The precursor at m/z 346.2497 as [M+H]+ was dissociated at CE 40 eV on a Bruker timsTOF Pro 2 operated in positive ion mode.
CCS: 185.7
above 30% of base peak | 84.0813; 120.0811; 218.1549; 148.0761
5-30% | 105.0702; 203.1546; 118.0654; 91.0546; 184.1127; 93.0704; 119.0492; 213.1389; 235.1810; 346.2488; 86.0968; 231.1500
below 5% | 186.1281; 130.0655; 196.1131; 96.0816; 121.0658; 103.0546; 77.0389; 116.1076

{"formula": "C20H31N3O2", "smiles": "CC1CN(Cc2ccccc2CNC(=O)C2CCCCN2)CC(C)O1"}
